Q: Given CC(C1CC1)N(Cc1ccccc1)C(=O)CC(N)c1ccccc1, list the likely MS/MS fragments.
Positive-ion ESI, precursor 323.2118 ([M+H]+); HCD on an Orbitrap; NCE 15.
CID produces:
41.0387 | 0.04 = C3H5+
69.0698 | 1.00 = C5H9+
91.0542 | 0.12 = C7H7+
105.0698 | 0.09 = C8H9+
106.0651 | 0.16 = C7H8N+
134.0964 | 0.04 = C9H12N+
150.0913 | 0.11 = C9H12NO+
174.1278 | 0.42 = C12H16N+
202.1226 | 0.55 = C13H16NO+
218.1541 | 0.14 = C14H20NO+
238.1228 | 0.16 = C16H16NO+
255.1493 | 0.05 = C16H19N2O+
306.1853 | 0.11 = C21H24NO+
323.2115 | 0.20 = C21H27N2O+
